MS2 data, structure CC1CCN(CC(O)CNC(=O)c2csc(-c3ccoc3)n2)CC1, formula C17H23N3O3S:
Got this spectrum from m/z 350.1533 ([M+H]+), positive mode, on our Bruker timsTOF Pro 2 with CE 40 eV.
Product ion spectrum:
dominant (>30%): 138.128,177.996 | intermediate (5-30%): 96.081,112.113,196.007,207.023,251.049 | minor (<5%): 195.023
CCS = 186.8
